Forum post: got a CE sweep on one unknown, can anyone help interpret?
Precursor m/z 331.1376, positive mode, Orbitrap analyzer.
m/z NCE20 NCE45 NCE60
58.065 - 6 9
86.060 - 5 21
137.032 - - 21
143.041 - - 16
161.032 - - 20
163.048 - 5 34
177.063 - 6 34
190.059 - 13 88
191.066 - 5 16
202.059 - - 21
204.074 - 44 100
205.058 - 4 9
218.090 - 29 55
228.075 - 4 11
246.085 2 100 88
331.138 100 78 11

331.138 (C14H18F3N4O2+) dominates at low energy and 204.074 (C8H9F3N3+) at high energy.
Adduct: [M+H]+
Formula: C14H17F3N4O2
Smiles: c1(C(F)(F)F)cc(N2CCOC(C(=O)NC3CC3)C2)nc(C)n1
Name: N-cyclopropyl-4-[2-methyl-6-(trifluoromethyl)pyrimidin-4-yl]morpholine-2-carboxamide
